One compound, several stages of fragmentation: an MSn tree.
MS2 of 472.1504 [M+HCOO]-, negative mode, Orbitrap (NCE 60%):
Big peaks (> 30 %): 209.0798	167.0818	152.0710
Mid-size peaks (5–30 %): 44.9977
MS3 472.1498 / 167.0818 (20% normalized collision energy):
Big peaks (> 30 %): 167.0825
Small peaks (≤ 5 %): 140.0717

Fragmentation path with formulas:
C21H22F4N3O5-, minus C13H11F4NO3 gives C8H11N2O2-
What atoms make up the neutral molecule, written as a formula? C20H21F4N3O3. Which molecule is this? 3-({1-[3-fluoro-5-(trifluoromethyl)phenyl]cyclopropyl}methyl)-1-[5-(oxan-4-yl)-1,2-oxazol-3-yl]urea. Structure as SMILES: O=C(NCC1(c2cc(F)cc(C(F)(F)F)c2)CC1)Nc1cc(C2CCOCC2)on1.
